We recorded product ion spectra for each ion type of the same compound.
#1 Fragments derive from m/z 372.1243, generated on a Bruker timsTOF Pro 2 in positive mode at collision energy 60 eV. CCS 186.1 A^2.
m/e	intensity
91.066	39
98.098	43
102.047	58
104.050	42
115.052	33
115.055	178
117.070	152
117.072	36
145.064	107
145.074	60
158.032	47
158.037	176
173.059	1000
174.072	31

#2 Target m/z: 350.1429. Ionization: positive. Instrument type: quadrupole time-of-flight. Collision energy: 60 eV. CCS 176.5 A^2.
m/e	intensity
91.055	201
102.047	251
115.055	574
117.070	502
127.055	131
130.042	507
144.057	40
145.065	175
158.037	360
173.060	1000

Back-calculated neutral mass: 349.1351 from 372.1243 as [M+Na]+, 349.1356 from 350.1429 as [M+H]+.
Which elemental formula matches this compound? C18H23NO4S. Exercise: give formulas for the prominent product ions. from the [M+Na]+ precursor, 173.059 C11H9O2+, 158.037 C5H11NaO2S+, 145.064 C10H9O+, 117.070 C9H9+, 104.050 C7H6N+. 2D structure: CCc1oc2ccccc2c1C(=O)N(C)C1CCCC1S(C)(=O)=O.
